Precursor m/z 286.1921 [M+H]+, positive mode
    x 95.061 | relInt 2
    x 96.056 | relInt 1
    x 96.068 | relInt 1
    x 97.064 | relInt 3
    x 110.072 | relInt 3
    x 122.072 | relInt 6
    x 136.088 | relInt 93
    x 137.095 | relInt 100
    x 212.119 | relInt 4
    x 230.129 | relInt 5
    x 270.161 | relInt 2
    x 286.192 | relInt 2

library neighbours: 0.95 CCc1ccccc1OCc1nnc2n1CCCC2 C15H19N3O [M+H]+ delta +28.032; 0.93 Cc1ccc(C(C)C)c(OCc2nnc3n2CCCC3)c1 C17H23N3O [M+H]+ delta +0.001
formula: C17H23N3O
neutral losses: C4H8 (butene) to 230.129
rdbe: 8
smiles: O(Cc1nnc2n1CCCC2)c1ccc(C(C)(C)C)cc1
instrument: Bruker timsTOF Pro 2
collision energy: 40 eV
ccs: 178.3
